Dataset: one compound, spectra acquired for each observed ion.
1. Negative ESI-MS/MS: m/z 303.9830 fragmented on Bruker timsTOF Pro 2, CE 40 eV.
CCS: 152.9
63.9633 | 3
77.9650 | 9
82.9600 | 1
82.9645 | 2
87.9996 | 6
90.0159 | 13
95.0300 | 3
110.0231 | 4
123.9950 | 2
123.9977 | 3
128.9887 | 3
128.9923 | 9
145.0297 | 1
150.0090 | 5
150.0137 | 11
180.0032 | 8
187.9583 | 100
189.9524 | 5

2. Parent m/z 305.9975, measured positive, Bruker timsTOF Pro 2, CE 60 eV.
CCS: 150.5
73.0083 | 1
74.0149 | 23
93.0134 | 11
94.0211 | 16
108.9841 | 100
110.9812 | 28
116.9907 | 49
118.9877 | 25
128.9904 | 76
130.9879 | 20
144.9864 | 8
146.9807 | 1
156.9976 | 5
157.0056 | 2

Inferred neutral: 304.9903 from 303.9830 as [M-H]-; 304.9902 from 305.9975 as [M+H]+
Q: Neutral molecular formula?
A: C9H8ClF4NO2S
Q: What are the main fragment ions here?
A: from the [M-H]- precursor, 187.9583 C6H3ClNO2S-, 110.0231 C3H3F3N-, 95.0300 C6H4F-, 90.0159 C3H2F2N-, 77.9650 NO2S-
Q: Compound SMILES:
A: O=S(=O)(NCCC(F)(F)F)c1c(F)cccc1Cl
